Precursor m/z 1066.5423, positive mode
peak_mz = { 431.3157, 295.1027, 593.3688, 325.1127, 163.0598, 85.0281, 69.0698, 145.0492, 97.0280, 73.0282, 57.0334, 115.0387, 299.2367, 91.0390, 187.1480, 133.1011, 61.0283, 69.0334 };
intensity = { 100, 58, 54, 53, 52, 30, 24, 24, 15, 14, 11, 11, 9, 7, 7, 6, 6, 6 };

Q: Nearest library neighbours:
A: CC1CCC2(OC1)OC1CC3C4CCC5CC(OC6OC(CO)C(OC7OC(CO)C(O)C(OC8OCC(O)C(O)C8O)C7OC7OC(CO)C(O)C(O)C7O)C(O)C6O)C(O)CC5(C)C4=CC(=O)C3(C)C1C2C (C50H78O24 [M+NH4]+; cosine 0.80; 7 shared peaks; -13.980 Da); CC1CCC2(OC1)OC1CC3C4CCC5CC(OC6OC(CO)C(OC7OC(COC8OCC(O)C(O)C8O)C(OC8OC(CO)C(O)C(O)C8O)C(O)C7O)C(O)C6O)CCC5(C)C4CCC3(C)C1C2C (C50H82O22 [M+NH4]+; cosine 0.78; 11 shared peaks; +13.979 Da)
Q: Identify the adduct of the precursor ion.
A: [M+NH4]+
Q: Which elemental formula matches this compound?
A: C50H80O23
Q: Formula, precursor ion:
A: C50H84NO23+
Q: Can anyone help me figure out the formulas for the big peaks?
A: 593.3688 C33H53O9+, 431.3157 C27H43O4+, 325.1127 C12H21O10+, 163.0598 C6H11O5+, 145.0492 C6H9O4+, 97.0280 C5H5O2+, 85.0281 C4H5O2+, 69.0698 C5H9+
Q: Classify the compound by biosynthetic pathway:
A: Terpenoids / Steroids / Spirostane steroids
Q: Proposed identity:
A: Terrestrosin D
Q: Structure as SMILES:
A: CC1CCC2(OC1)OC1CC3C4CCC5CC(OC6OC(CO)C(OC7OC(CO)C(O)C(OC8OCC(O)C(O)C8O)C7OC7OC(CO)C(O)C(O)C7O)C(O)C6O)CCC5(C)C4CC(=O)C3(C)C1C2C
Q: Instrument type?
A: Orbitrap ID-X, MSn scans merged into one pseudo-MS2
Q: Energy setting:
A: NCE 15/20/40/60 merged
